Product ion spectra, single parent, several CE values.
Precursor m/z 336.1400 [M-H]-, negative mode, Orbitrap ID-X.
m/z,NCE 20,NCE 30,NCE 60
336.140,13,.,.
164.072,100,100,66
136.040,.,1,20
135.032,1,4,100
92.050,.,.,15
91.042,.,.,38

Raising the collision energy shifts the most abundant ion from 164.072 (C9H10NO2-) to 135.032 (C7H5NO2-).
Question: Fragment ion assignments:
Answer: 164.072 C9H10NO2-, 136.040 C7H6NO2-, 135.032 C7H5NO2-, 92.050 C6H6N-, 91.042 C6H5N-
Question: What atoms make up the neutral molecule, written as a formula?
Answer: C16H23N3O3S
Question: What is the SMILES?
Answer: CCOC(=O)c1ccc(NC(=S)NCCN2CCOCC2)cc1
